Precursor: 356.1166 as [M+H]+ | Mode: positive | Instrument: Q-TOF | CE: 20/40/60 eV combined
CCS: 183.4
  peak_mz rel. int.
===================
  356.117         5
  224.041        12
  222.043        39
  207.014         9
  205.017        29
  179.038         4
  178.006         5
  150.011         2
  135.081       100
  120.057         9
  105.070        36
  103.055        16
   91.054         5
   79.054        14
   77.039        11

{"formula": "C19H18ClN3O2", "smiles": "c1(C(C)NC(=O)c2c[nH]nc2-c2ccc(Cl)cc2)cccc(OC)c1"}
